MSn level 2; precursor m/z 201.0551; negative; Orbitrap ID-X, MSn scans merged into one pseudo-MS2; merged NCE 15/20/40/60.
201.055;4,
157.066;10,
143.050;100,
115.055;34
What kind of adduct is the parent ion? [M-H]-. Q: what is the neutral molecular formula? C12H10O3. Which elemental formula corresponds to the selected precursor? C12H9O3-. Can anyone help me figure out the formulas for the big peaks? 157.066 C11H9O-; 143.050 C10H7O-; 115.055 C9H7-. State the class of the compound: Benzene and substituted derivatives / Phenoxyacetic acid derivatives. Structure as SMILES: C(=O)(O)COc1ccc2ccccc2c1. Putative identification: 2-Naphthoxyacetic acid.
